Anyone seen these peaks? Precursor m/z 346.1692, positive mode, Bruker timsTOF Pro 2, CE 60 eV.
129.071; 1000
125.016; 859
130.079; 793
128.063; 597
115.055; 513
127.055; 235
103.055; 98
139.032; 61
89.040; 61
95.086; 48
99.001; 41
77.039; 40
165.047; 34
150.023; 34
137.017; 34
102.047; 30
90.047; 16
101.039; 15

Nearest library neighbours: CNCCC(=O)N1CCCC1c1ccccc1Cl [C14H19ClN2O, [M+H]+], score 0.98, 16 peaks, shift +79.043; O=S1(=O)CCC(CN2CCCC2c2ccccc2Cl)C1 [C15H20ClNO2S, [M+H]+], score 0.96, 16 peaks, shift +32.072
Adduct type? [M+H]+
Mass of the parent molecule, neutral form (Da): 345.1608
Formula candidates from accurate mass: C9H27N7O3S2 (+0.7 ppm), C19H24ClN3O (+3.3 ppm), C13H29ClFN3O2S (-9.8 ppm); 48 CHNOPSFCl formulas within 10 ppm
Formula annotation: C19H24ClN3O
Main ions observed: 130.079 C10H10+; 129.071 C10H9+; 125.016 C7H6Cl+
What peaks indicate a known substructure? 125.016 = chlorobenzyl; 77.039 = phenyl
Give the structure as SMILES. N#CC1CCC(CNC(=O)NC2CC(c3ccc(Cl)cc3)C2)CC1
